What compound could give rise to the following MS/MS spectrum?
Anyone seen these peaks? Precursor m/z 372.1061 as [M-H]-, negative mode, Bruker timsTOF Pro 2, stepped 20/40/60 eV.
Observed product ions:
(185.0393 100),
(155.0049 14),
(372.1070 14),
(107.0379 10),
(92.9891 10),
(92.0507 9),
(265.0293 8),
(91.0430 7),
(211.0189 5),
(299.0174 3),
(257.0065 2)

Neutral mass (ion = [M-H]-): 372.1061 + 1.0073 = 373.1134 Da.
Formula: C15H23N3O4S2, +1.0 ppm, RDBE 6 (one of 107 candidates at 10 ppm).
Diagnostic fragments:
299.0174 C11H11N2O4S2-, loss of diethylamine (C4H11N)
211.0189 C8H7N2O3S-, loss of C7H15NOS
185.0393 C7H9N2O2S-, loss of C8H13NO2S
155.0049 C6H5NO2S-, loss of C9H17N2O2S
92.9891 CH3NO2S-, loss of C14H19N2O2S
92.0507 C6H6N-, loss of C9H16N2O4S2
91.0430 C6H5N-, loss of C9H17N2O4S2
Assign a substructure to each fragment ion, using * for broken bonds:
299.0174 *C(=O)CSCC(=O)Nc1ccc(S(=O)(=O)NC)cc1
211.0189 *C(=O)Nc1ccc(S(=O)(=O)NC)cc1
185.0393 *Nc1ccc(S(=O)(=O)NC)cc1
92.9891 *S(=O)(=O)NC
Everything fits c1cc(NC(=O)CSCC(=O)N(CC)CC)ccc1S(=O)(=O)NC, a C15H23N3O4S2 molecule.
